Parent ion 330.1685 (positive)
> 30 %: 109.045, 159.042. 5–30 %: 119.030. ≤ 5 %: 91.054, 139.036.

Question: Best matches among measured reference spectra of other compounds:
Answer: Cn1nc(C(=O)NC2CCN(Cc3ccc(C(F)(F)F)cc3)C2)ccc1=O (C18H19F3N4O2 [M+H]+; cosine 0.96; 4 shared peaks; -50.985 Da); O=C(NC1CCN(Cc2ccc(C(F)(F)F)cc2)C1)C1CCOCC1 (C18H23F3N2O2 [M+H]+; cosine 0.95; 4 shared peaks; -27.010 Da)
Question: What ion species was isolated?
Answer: [M+H]+
Question: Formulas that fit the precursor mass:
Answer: C20H24FNS (-0.4 ppm), C17H22F3NO2 (+2.9 ppm), C17H28ClNOS (+9.8 ppm); 37 CHNOPSFCl formulas within 10 ppm
Question: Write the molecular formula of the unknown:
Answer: C17H22F3NO2
Question: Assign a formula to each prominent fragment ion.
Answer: 159.042 C8H6F3+; 109.045 C7H6F+
Question: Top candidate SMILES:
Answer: CCCC(NC(=O)C1CCOCC1)c1cccc(C(F)(F)F)c1
Question: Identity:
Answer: N-{1-[3-(trifluoromethyl)phenyl]butyl}oxane-4-carboxamide
Question: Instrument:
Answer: Bruker timsTOF Pro 2
Question: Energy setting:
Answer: 60 eV
Question: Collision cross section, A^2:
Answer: 178.3
